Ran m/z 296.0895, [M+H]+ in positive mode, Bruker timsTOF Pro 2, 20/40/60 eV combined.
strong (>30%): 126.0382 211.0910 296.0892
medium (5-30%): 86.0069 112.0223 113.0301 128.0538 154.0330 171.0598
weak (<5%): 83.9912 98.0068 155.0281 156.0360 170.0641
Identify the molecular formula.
C13H17N3OS2
Any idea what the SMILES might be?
CC(C)c1ncc(C(=O)NC(C)(C)c2nccs2)s1
